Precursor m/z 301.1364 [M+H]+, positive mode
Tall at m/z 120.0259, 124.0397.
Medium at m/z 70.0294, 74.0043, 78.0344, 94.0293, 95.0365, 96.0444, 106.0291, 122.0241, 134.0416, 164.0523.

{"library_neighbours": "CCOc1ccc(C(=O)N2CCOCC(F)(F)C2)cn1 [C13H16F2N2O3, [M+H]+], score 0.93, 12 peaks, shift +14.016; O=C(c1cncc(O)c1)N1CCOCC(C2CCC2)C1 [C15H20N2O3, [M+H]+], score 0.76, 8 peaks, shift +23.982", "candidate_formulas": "C14H18F2N2O3 (+1.9 ppm), C12H20F4N2S (+2.6 ppm), C13H23ClF2O3 (-4.2 ppm), C8H21ClN6O4 (-7.2 ppm); 35 CHNOPSFCl formulas within 10 ppm", "formula": "C14H18F2N2O3", "smiles": "CC(C)Oc1ccc(C(=O)N2CCOCC(F)(F)C2)cn1", "instrument": "Bruker timsTOF Pro 2", "collision_energy": "60 eV", "ccs": "169.4"}
